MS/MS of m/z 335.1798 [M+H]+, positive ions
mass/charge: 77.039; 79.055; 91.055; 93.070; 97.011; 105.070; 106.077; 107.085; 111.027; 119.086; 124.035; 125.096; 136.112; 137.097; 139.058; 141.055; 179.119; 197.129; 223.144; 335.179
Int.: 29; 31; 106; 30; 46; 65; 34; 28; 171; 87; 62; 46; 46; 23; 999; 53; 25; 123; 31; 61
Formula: C18H26N2O2S
Smiles: Cc1cc(C(C)NC(=O)NCC23CC2COC32CCC2)c(C)s1
Instrument: Bruker timsTOF Pro 2
Collision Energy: 20/40/60 eV combined
Ccs: 179.9
